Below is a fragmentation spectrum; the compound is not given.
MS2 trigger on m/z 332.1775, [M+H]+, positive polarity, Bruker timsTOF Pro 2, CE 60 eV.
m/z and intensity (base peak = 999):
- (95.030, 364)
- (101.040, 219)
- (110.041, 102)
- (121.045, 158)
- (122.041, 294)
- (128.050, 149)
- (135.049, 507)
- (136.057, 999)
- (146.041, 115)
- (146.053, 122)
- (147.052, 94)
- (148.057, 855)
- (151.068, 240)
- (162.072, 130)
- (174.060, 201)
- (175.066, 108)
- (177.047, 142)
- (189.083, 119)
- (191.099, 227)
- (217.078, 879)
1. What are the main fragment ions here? 217.078 C12H10FN2O+, 191.099 C11H12FN2+, 95.030 C6H4F+
2. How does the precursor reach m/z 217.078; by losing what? C6H13NO
3. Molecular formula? C18H22FN3O2
4. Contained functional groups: amide, benzene ring, pyrazole, aryl fluoride
5. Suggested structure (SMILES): Cc1nn(-c2ccc(F)cc2)c(C)c1C(=O)NCC1CCCOC1
